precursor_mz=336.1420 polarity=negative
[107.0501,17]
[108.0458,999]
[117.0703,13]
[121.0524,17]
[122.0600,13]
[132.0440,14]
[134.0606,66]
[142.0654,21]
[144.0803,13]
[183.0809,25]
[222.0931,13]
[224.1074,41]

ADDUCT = [M-H]-
CANDIDATE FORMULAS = C9H23F3N5O3P (+0.6 ppm), C18H21F2NO3 (+1.0 ppm), C18H24FNO2S (-5.6 ppm), C10H22F3N3O6 (+9.5 ppm); 41 CHNOPSFCl formulas within 10 ppm
FORMULA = C18H21F2NO3
PRECURSOR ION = C18H20F2NO3-
FRAGMENTS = 224.1074 C15H14NO-, 134.0606 C8H8NO-, 108.0458 C6H6NO-
SMILES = CC1(C(=O)N2CCC(c3ccccc3C(=O)O)CC2)CC(F)(F)C1
INSTRUMENT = Bruker timsTOF Pro 2
COLLISION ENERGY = 60 eV
CCS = 185.1
